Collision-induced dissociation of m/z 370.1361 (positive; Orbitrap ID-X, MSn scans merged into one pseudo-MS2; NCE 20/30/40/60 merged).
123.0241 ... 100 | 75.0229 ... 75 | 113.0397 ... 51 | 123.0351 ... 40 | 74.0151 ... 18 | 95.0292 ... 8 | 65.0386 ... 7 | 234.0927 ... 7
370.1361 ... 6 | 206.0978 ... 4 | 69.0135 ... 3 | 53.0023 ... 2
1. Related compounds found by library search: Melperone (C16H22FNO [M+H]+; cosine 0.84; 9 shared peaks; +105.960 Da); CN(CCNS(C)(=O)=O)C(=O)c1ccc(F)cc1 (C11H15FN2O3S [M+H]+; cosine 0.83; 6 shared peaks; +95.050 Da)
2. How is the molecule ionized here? [M+H]+
3. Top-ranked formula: C20H17F2N3O2
4. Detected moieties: amide, benzene ring, piperidine, aryl fluoride
5. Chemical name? (R)-ADX-47273
6. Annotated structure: O=C(c1ccc(F)cc1)N1CCCC(c2nc(-c3ccc(F)cc3)no2)C1
